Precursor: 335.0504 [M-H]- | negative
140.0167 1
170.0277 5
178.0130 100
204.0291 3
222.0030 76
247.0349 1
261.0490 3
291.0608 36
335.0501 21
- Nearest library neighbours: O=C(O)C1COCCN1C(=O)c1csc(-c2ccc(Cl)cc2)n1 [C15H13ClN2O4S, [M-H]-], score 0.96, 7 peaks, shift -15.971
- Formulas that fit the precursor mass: C8H21N2O6PS2 (-0.6 ppm), C15H13FN2O4S (-1.0 ppm), C13H13ClN6OS (+5.0 ppm); 117 CHNOPSFCl formulas within 10 ppm
- Which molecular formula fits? C15H13FN2O4S
- What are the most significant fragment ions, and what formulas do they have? 291.0608 C14H12FN2O2S-; 178.0130 C9H5FNS-
- Calculate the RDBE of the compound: 10
- Any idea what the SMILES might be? N1(C(=O)c2csc(-c3ccc(F)cc3)n2)CCOCC1C(=O)O
- Compound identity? 4-[2-(4-fluorophenyl)-1,3-thiazole-4-carbonyl]morpholine-3-carboxylic acid
- Instrument: Bruker timsTOF Pro 2
- Collision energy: stepped 20/40/60 eV
- Collision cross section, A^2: 180.8
